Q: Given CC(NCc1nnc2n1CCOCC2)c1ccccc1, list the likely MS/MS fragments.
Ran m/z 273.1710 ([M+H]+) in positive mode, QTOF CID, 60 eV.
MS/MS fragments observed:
68.0484 2
70.0394 3
77.0390 39
79.0543 31
96.0557 100
98.0595 7
103.0550 27
105.0703 82
140.0828 22
152.0819 12
CCS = 159.4
